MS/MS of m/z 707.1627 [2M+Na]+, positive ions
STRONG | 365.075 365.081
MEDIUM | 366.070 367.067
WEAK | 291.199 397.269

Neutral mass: 342.0861. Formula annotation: C18H18N2OS2. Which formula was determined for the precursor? C36H36N4NaO2S4+. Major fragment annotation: 365.075 C18H18N2NaOS2+. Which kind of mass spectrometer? Bruker timsTOF Pro 2. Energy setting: 40 eV. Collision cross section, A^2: 262.6.
